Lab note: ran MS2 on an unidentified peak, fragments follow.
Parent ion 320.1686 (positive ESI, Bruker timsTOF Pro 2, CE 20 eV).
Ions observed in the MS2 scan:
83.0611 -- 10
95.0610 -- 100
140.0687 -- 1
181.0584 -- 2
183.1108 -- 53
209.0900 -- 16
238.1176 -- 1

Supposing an [M+H]+ ion, M works out to 320.1686 - 1.0073 = 319.1613 Da.
Taking C13H20F3N5O from the 27 candidates at 10 ppm (-2.1 ppm error, RDBE 5).
My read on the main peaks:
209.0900 C8H12F3N2O+, loss of C5H9N3
183.1108 C7H14F3N2+, loss of C6H7N3O
83.0611 C4H7N2+, loss of C9H14F3N3O
Compound: n1(C)cc(CNC(=O)N2CCCN(CC(F)(F)F)CC2)cn1; Formula: C13H20F3N5O
